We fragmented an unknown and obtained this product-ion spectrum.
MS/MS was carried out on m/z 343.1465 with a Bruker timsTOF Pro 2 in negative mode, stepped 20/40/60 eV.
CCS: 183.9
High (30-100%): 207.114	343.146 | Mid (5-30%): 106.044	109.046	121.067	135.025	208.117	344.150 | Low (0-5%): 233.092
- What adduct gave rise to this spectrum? [M-H]-
- Precursor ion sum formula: C19H20FN2O3-
- Composition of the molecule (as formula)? C19H21FN2O3
- Best-matching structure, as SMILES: COc1ccc(C(=O)NCCNC(=O)Cc2ccc(F)cc2)c(C)c1
